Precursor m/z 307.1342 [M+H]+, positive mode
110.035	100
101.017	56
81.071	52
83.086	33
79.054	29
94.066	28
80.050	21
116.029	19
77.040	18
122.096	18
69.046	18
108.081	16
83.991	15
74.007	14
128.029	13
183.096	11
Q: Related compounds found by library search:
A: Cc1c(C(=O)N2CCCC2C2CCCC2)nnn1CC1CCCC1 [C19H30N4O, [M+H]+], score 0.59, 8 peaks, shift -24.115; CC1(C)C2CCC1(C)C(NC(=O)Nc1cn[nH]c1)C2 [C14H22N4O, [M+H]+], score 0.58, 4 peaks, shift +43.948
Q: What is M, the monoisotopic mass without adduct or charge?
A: 306.1263
Q: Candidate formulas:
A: C13H18N6OS (+2.1 ppm), C12H23ClN4OS (-3.9 ppm), C20H18O3 (+4.3 ppm); 39 CHNOPSFCl formulas within 10 ppm
Q: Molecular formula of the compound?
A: C13H18N6OS
Q: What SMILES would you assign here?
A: Cc1n[nH]nc1C(=O)Nc1nnc(CC2CCCCC2)s1
Q: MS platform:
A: Bruker timsTOF Pro 2
Q: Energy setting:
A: 60 eV
Q: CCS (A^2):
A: 177.7
